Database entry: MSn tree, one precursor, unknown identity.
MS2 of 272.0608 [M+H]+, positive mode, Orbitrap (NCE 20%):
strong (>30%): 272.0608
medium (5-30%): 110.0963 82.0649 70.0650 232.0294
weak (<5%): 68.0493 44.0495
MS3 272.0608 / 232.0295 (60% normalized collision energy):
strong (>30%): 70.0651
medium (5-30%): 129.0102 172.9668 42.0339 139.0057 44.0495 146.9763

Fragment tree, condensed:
C13H16Cl2NO+, minus C3H4 gives C10H12Cl2NO+
formula	C13H15Cl2NO
smiles	C#CCN(C)CCCOc1ccc(Cl)cc1Cl
name	Clorgiline
